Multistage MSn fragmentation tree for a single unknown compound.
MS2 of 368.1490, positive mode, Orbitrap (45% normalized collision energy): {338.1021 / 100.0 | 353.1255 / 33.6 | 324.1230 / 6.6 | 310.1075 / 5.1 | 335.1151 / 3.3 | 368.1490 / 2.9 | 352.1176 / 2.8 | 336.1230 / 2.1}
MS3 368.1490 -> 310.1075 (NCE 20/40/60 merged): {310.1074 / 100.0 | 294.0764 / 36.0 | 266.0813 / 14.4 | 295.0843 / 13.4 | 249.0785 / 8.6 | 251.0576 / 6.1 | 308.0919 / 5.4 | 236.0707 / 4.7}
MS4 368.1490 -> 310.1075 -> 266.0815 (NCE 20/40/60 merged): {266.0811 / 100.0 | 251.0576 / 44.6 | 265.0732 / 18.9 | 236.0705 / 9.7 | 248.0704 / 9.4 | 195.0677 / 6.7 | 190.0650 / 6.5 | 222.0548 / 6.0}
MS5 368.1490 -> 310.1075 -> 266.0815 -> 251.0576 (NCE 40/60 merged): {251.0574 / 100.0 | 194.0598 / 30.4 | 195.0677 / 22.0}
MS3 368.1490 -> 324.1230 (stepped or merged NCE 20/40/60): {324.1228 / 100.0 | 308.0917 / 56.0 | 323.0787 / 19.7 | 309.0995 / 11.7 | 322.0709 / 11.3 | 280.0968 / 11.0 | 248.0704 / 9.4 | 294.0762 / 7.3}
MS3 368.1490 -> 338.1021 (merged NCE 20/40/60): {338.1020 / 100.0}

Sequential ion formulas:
C21H22NO5+ -(C3H6O)-> C18H16NO4+ -(C2H4O)-> C16H12NO3+ -(CH3)-> C15H9NO3+
C21H22NO5+ -(C2H4O)-> C19H18NO4+
C21H22NO5+ -(C2H6)-> C19H16NO5+
ADDUCT	[M+H]+
FORMULA	C21H21NO5
CLASS	Organoheterocyclic compounds > Isoquinolines and derivatives
SMILES	COc1cc2c(cc1OC)-c1cc3ccc(OC)c(OC)c3c(=O)n1CC2
NAME	Oxypalmatine
